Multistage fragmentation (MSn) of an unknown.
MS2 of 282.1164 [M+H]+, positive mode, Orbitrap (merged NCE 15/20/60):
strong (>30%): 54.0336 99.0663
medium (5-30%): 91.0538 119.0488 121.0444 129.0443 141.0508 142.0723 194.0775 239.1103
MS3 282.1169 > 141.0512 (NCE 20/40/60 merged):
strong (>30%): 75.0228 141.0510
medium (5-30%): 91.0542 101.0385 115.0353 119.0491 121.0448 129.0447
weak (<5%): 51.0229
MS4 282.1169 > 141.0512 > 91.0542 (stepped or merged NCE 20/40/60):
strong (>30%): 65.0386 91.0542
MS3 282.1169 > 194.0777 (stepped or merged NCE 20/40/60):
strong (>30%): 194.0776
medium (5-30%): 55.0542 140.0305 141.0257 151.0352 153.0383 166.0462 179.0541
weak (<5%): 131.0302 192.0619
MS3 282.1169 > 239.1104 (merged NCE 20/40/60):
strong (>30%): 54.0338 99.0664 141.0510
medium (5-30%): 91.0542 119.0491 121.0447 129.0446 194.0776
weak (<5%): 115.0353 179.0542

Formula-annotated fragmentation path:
C12H14F2N5O+ -(C4H7N5O)-> C8H7F2+ -(CF2)-> C7H7+
C12H14F2N5O+ -(CHNO)-> C11H13F2N4+
Formula: C12H13F2N5O
Smiles: CC(c1ccc(F)c(F)c1)n1cc(CNC(N)=O)nn1
Name: ({1-[1-(3,4-difluorophenyl)ethyl]-1H-1,2,3-triazol-4-yl}methyl)urea
